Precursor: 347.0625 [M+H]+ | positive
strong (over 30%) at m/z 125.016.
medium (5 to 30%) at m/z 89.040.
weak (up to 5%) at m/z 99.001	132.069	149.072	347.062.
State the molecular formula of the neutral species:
C17H15ClN2O2S
Ring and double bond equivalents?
11
Structure, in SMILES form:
Cc1cccc(-c2noc(CS(=O)Cc3ccccc3Cl)n2)c1
MS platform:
Bruker timsTOF Pro 2
Energy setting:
20/40/60 eV combined
Collision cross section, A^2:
170.5
